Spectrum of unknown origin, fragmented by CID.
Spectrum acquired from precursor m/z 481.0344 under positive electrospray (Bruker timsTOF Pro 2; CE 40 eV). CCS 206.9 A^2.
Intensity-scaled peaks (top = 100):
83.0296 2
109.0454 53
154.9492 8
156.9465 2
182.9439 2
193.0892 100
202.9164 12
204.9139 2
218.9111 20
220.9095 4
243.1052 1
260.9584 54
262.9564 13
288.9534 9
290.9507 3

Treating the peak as [M+H]+ leaves a neutral of 481.0344 - 1.0073 = 480.0271 Da.
Allowing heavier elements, C19H18BrFN4O3S fits at +0.9 ppm (RDBE 12).
Observed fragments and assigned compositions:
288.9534 C10H10BrO3S+, loss of C9H9FN4
260.9584 C9H10BrO2S+, loss of C10H9FN4O
218.9111 C6H4BrO2S+, loss of C13H15FN4O
202.9164 C6H4BrOS+, loss of C13H15FN4O2
154.9492 C6H4Br+, loss of C13H15FN4O3S
109.0454 C7H6F+, loss of C12H13BrN4O3S; fluorobenzyl
Annotation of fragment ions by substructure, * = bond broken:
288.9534 *C(=O)CCCS(=O)(=O)c1cccc(Br)c1
260.9584 *CCCS(=O)(=O)c1cccc(Br)c1
218.9111 *S(=O)(=O)c1cccc(Br)c1
154.9492 *c1cccc(Br)c1
Record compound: 4-(3-bromobenzenesulfonyl)-N-{1-[(3-fluorophenyl)methyl]-1H-1,2,4-triazol-3-yl}butanamide [C19H18BrFN4O3S] O=C(CCCS(=O)(=O)c1cccc(Br)c1)Nc1ncn(Cc2cccc(F)c2)n1
